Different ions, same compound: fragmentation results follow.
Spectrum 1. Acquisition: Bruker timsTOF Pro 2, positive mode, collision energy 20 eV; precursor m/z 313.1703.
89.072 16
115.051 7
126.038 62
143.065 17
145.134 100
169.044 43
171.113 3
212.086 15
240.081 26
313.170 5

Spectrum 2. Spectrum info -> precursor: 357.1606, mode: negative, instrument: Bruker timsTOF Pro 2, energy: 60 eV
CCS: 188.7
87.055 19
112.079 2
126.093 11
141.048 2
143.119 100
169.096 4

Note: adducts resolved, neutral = 312.1630 from 313.1703 as [M+H]+; 312.1624 from 357.1606 as [M+HCOO]-.
{"formula": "C14H24N4O2S", "fragments": "from the [M+H]+ precursor, 240.081 C10H14N3O2S+; 169.044 C7H9N2OS+; 145.134 C7H17N2O+; 143.065 C6H11N2S+; 126.038 C6H8NS+", "smiles": "Cc1nc(C(C)NC(=O)NC(C)C(=O)NC(C)(C)C)cs1"}
